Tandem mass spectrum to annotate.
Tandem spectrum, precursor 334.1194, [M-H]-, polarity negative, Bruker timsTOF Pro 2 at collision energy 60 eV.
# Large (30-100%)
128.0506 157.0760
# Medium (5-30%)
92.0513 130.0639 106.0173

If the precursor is [M-H]-, then M = 334.1194 + 1.0073 = 335.1267 Da.
For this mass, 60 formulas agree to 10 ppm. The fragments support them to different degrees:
C9H15F2N9O3 +0.3 ppm, 100%
C19H17N3O3 -0.9 ppm, 100%
C13H18N7O2P +2.1 ppm, 100%
Tied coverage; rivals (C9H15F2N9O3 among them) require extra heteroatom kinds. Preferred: C19H17N3O3, -0.9 ppm, RDBE 13.
Identify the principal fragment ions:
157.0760 C10H9N2-, loss of C9H7NO3
128.0506 C9H6N-, loss of C10H10N2O3
106.0173 C5H2N2O-, loss of C14H14NO2
Conclusion: 3-{[2-(1-phenyl-1H-pyrazol-4-yl)acetamido]methyl}benzoic acid, C19H17N3O3, O=C(Cc1cnn(-c2ccccc2)c1)NCc1cccc(C(=O)O)c1.
